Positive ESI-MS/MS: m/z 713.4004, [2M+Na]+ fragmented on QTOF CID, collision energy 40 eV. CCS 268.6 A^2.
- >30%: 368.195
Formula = C19H27N3O3
